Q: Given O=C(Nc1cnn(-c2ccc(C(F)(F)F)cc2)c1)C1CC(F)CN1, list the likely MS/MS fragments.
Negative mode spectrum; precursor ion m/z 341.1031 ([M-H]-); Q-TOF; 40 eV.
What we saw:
# Tall [over 30%]
179.043 198.041 199.049 225.028 227.044 252.039 294.086
# Medium [5 to 30%]
145.027 160.038 209.033 226.059 321.097
